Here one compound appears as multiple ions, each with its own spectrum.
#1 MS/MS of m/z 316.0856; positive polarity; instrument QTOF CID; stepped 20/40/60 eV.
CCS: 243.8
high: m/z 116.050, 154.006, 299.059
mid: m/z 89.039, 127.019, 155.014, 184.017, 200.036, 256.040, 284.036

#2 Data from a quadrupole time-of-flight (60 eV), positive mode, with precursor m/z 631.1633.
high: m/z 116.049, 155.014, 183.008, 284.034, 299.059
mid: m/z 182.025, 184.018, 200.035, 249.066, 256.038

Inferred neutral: 315.0783 from 316.0856 as [M+H]+, 315.0780 from 631.1633 as [2M+H]+
Molecular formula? C16H14ClN3O2
Identify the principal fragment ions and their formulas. from the [M+H]+ precursor, 299.059 C16H12ClN2O2+; 200.036 C8H9ClN2O2+; 154.006 C7H5ClNO+; 116.050 C8H6N+; 89.039 C7H5+
Proposed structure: COc1c(NCc2cccc(C#N)c2)cc(Cl)cc1C(N)=O
Name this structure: 5-chloro-3-{[(3-cyanophenyl)methyl]amino}-2-methoxybenzamide
